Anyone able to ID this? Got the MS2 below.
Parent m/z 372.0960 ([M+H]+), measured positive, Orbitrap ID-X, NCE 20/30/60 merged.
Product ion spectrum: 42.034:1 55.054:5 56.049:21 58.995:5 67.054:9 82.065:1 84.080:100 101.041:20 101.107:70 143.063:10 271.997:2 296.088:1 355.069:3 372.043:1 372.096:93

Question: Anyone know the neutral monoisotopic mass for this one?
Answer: 371.0891
Question: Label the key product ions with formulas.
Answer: 143.063 C6H11N2S+, 101.107 C5H13N2+, 84.080 C5H10N+, 67.054 C5H7+, 58.995 C2H3S+, 56.049 C3H6N+, 55.054 C4H7+
Question: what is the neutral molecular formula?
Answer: C14H15F6N3S
Question: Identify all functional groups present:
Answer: secondary amine; aniline nitrogen; benzene ring; pyrrolidine; trifluoromethyl
Question: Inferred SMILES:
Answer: FC(F)(F)c1cc(NC(=S)NCC2CCCN2)cc(C(F)(F)F)c1
